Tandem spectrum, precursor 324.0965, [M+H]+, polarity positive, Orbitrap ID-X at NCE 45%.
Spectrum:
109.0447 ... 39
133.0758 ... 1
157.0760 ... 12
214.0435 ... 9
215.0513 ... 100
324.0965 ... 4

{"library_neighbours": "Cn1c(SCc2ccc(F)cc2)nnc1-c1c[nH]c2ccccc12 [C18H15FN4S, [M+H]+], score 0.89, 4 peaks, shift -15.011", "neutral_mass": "323.0892", "candidate_formulas": "C18H14FN3S (-0.1 ppm), C8H12F3N9S (+1.2 ppm), C9H17N5O6S (-2.3 ppm), C11H18ClN3O6 (+2.5 ppm); 32 CHNOPSFCl formulas within 5 ppm", "formula": "C18H14FN3S", "diagnostic_ions": "109.0447 = fluorobenzyl", "smiles": "Cc1cc2nnc(SCc3ccccc3F)n2c2ccccc12"}
